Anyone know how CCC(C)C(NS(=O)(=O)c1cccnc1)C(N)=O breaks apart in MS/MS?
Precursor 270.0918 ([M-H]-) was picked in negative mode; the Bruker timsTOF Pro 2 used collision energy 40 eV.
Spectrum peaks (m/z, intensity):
strong (>30%): 78.0357 [C5H4N-] 141.9967 [C5H4NO2S-]
medium (5-30%): 93.0465 [C5H5N2-] 157.0079 [C5H5N2O2S-]
Collision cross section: 157.1
